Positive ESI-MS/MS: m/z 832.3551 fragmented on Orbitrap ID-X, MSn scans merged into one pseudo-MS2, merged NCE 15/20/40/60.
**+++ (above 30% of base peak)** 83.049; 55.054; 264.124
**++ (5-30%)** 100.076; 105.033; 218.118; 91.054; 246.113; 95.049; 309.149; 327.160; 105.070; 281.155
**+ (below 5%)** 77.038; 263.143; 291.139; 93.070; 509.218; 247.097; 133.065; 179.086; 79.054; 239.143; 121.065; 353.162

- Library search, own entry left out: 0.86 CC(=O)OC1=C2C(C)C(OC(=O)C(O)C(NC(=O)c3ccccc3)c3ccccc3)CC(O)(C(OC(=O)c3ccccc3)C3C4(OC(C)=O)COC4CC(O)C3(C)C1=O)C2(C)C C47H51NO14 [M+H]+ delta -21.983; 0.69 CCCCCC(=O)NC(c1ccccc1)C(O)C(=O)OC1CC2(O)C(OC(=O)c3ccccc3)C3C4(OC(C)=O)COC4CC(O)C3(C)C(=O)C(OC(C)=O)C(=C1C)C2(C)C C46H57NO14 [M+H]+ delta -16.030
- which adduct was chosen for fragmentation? [M+H]+
- State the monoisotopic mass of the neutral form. 831.3466
- Formula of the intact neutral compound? C45H53NO14
